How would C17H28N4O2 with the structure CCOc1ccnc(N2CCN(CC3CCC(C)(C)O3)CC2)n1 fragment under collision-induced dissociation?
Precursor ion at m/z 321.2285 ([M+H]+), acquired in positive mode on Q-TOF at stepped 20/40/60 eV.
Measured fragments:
> 30 %: 138.0668; 166.0980; 321.2289
5–30 %: 164.0824
≤ 5 %: 95.0246; 95.0858; 96.0447; 156.1387; 192.1132
Ion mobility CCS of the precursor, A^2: 182.9
